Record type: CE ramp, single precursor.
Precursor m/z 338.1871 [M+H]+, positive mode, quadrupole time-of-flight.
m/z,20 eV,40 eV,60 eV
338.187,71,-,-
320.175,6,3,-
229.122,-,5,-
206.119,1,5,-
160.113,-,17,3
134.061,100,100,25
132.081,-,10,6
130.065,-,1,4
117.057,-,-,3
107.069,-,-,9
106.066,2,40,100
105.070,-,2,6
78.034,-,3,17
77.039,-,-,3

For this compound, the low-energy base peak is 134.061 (C8H8NO+) and the high-energy base peak is 106.066 (C7H8N+).
1. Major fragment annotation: 160.113 C11H14N+, 134.061 C8H8NO+, 132.081 C9H10N+, 106.066 C7H8N+, 78.034 C5H4N+
2. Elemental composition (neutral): C20H23N3O2
3. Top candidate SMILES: O=C1NCCCN(C(=O)CCc2ccccn2)C1Cc1ccccc1
